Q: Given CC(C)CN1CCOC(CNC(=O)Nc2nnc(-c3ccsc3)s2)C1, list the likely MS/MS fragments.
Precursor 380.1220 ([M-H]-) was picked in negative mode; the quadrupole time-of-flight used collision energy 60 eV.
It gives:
#,ProductMz,Intensity,annotation
1,72.9860,100,
2,82.9937,10,
3,149.0043,3,
4,181.9863,55,C6H4N3S2-
5,181.9914,14,C5H2N4O2S-
